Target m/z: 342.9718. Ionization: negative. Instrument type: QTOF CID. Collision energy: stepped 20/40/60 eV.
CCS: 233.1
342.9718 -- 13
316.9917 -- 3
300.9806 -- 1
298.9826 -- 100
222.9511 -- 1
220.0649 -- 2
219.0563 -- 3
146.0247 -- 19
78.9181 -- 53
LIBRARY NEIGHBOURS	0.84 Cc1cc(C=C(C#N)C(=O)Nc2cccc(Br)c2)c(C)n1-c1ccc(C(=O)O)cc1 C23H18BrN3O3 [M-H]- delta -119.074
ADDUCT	[M-H]-
NEUTRAL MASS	343.9797
FORMULA	C15H9BrN2O3
DIAGNOSTIC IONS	78.9181 = bromide
RDBE	12
SMILES	c1(-c2nnc(-c3ccc(Br)cc3)o2)ccccc1C(=O)O
